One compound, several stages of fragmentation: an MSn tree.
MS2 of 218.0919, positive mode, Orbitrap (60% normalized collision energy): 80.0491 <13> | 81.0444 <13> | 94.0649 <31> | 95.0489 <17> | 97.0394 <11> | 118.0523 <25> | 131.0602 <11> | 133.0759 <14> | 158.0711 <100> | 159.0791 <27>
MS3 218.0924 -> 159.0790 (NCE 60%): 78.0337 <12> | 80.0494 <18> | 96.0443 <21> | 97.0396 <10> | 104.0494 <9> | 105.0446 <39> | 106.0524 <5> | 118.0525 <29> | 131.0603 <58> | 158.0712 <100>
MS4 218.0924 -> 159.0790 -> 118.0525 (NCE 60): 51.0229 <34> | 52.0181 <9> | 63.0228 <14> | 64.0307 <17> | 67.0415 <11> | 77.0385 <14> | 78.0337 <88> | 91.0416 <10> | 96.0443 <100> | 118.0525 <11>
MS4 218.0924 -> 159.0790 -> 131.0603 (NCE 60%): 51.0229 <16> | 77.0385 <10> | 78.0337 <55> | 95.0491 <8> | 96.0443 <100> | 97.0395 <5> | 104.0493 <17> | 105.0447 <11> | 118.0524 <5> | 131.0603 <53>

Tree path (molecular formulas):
C11H12N3O2+ -(C2H3O2)-> C9H9N3+ -(C2H3N)-> C7H6N2+
C11H12N3O2+ -(C2H3O2)-> C9H9N3+ -(CH2N)-> C8H7N2+
Question: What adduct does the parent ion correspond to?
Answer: [M+H]+
Question: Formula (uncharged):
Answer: C11H11N3O2
Question: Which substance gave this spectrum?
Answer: 2,5-dimethyl-1-(pyrimidin-2-yl)-1H-pyrrole-3-carboxylic acid
Question: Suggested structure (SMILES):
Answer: c1(C)cc(C(=O)O)c(C)n1-c1ncccn1
